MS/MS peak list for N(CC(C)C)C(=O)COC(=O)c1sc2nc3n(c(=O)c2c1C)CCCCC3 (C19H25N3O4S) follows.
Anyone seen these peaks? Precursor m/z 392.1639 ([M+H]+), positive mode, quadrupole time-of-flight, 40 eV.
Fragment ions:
Large, >30% at m/z 279.0805.
Medium, 5-30% at m/z 261.0695	281.0784	392.1643.
Ion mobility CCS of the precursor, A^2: 204.2
